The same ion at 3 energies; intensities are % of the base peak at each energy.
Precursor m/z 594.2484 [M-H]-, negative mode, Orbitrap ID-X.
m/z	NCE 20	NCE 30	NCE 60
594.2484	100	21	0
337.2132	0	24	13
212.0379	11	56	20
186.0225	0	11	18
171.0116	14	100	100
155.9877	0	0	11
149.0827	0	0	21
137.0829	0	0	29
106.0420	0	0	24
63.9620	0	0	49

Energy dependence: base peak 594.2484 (C29H36N7O5S-) at low CE -> 171.0116 (C7H7O3S-) at high CE.
1. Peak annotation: 212.0379 C9H10NO3S-, 186.0225 C7H8NO3S-, 171.0116 C7H7O3S-, 149.0827 C7H9N4-, 137.0829 C6H9N4-, 63.9620 O2S-
2. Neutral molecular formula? C29H37N7O5S
3. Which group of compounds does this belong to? Organoheterocyclic compounds > Diazanaphthalenes
4. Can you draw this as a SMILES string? COc1ccc(S(=O)(=O)NC(CNc2nc(C)nc(N3CCC(c4ccc5c(n4)NCCC5)CC3)c2C)C(=O)O)cc1
